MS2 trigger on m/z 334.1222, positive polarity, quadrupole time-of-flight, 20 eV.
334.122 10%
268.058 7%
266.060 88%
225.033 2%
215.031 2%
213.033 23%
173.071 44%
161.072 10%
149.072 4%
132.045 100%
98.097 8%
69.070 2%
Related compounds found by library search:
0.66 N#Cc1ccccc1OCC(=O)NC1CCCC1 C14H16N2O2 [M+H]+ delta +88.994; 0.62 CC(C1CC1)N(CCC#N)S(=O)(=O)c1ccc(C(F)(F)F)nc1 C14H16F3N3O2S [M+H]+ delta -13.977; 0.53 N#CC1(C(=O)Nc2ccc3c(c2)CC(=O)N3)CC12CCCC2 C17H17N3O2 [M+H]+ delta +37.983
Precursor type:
[M+H]+
Candidate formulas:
C16H19N3O3S (+0.6 ppm), C15H21ClFNO4 (+1.8 ppm), C13H20FN3O4S (-2.8 ppm), C10H19ClF3N5O2 (-9.0 ppm); 65 CHNOPSFCl formulas within 10 ppm
What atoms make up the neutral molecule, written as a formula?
C16H19N3O3S
Identify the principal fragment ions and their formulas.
266.060 C11H12N3O3S+, 213.033 C8H9N2O3S+, 132.045 C8H6NO+, 98.097 C6H12N+
Contained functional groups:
nitrile, sulfonamide, benzene ring
Structure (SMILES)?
N#CCCN(CC1CCC1)S(=O)(=O)Cc1noc2ccccc12
Exam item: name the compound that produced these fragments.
1-(1,2-benzoxazol-3-yl)-N-(2-cyanoethyl)-N-(cyclobutylmethyl)methanesulfonamide
